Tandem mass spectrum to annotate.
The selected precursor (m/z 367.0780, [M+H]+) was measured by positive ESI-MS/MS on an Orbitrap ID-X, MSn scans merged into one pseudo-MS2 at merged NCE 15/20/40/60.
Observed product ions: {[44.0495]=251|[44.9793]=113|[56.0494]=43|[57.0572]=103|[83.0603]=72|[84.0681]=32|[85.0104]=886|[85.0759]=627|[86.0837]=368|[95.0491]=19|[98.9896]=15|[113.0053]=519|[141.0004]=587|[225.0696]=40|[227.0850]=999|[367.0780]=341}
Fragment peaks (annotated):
227.0850 C10H15N2O2S+; 85.0759 C4H9N2+; 85.0104 C4H5S+
m/z 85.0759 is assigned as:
C4H9N2+
Composition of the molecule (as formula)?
C16H18N2O4S2
Give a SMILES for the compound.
O=C(O)C(c1ccsc1)N1CCN(S(=O)(=O)c2ccccc2)CC1
